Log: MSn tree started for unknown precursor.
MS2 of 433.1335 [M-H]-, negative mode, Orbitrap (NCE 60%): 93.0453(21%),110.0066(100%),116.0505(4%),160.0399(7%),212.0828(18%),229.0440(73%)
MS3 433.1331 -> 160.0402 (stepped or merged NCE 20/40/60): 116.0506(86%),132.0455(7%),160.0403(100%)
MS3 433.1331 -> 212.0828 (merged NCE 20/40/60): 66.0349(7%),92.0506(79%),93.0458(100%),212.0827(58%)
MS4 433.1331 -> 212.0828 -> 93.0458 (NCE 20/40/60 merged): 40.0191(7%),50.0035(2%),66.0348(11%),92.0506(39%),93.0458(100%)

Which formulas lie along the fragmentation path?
C23H21N4O3S- -(C14H15N3OS)-> C9H6NO2-
formula: C23H22N4O3S
name: N-PHENYL-6-({2-[2-(PHENYLFORMAMIDO)ACETAMIDO]ETHYL}SULFANYL)PYRIDINE-3-CARBOXAMIDE
smiles: O=C(CNC(=O)c1ccccc1)NCCSc1ccc(C(=O)Nc2ccccc2)cn1
